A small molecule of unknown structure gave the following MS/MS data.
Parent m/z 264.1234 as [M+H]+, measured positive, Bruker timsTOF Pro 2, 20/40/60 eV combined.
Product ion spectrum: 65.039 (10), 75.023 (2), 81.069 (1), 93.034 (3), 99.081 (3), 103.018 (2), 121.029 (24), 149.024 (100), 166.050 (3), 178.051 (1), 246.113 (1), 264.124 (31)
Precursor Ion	C14H18NO4+
Formula	C14H17NO4
Smiles	CC1(CNC(=O)c2ccc(C(=O)O)cc2)CCOC1
